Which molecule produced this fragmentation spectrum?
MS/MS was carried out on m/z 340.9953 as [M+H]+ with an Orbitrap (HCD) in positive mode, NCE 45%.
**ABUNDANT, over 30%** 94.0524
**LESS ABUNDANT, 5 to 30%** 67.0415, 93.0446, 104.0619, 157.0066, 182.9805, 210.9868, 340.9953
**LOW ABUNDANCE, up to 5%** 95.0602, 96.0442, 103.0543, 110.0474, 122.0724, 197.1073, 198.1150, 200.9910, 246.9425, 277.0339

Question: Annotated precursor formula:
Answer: C13H14BrN2O2S+
Question: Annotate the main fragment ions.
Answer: 182.9805 C8H8Br+, 157.0066 C5H5N2O2S+, 104.0619 C8H8+, 94.0524 C5H6N2+, 93.0446 C5H5N2+
Question: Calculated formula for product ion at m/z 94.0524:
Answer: C5H6N2+
Question: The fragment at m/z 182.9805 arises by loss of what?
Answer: C5H6N2O2S
Question: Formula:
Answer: C13H13BrN2O2S
Question: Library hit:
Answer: 2-bromo-4,5-dimethyl-N-(4-pyridinyl)benzenesulfonamide
Question: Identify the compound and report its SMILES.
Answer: Cc1cc(Br)c(S(=O)(=O)Nc2ccncc2)cc1C
